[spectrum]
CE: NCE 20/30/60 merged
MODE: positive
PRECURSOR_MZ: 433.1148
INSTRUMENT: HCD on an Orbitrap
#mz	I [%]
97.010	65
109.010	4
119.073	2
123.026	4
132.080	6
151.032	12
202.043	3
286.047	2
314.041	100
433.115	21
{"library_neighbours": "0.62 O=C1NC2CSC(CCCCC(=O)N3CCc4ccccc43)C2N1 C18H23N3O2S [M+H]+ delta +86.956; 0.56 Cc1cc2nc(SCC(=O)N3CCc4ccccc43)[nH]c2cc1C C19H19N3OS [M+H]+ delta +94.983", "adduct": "[M+H]+", "formula": "C23H20N4OS2", "fragments": "314.041 C15H12N3OS2+; 202.043 C10H8N3S+; 132.080 C9H10N+; 97.010 C5H5S+", "rdbe": "16", "smiles": "O=C(CSc1nnc(Cc2cccs2)n1-c1ccccc1)N1CCc2ccccc21"}
